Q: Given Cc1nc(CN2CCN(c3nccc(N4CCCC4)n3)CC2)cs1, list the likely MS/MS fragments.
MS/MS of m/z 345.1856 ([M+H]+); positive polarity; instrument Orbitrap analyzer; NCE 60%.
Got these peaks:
70.9946 ... 4; 84.0803 ... 4 C5H10N+; 112.0211 ... 12 C5H6NS+; 112.0752 ... 6; 149.0817 ... 3 C7H9N4+; 165.1130 ... 4 C8H13N4+; 191.1287 ... 100 C10H15N4+; 217.1445 ... 13 C12H17N4+
